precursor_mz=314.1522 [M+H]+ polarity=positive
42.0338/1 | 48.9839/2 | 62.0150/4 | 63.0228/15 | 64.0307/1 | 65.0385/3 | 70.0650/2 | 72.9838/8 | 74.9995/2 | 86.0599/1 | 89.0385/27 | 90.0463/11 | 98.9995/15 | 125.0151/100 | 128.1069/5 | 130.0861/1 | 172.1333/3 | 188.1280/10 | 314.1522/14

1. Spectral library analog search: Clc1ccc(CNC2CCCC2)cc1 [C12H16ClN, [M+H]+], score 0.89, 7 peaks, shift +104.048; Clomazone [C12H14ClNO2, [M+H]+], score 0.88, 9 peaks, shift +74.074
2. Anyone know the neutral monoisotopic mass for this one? 313.1445
3. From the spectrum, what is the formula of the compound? C16H24ClNO3
4. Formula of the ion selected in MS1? C16H25ClNO3+
5. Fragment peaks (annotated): 188.1280 C9H18NO3+; 128.1069 C7H14NO+; 125.0151 C7H6Cl+; 90.0463 C7H6+; 89.0385 C7H5+
6. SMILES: CC1CN(CC(O)COCc2ccc(Cl)cc2)CC(C)O1
7. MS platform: Orbitrap ID-X, MSn scans merged into one pseudo-MS2
8. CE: NCE 20/30/40/45/60 merged
